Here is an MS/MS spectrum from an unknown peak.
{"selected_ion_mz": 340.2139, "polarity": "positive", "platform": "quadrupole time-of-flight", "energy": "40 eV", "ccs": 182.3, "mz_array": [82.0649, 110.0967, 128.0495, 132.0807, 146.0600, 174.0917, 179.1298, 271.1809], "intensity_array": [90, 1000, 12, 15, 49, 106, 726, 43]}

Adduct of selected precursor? [M+H]+
Identify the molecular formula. C19H25N5O
Proposed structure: O=C(CCN1CCCCC1Cn1cncn1)N1CCc2ccccc21
